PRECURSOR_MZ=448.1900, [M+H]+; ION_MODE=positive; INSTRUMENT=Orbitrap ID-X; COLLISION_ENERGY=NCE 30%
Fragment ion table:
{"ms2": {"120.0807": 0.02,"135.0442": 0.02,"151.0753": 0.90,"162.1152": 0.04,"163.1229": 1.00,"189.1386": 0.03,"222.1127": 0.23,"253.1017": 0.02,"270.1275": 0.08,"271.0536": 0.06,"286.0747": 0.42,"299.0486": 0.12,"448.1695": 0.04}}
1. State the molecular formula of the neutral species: C22H29N3O5S
2. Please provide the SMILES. COc1ccc(CC(=O)NCCS(=O)(=O)N2CCN(c3ccccc3)CC2)cc1OC
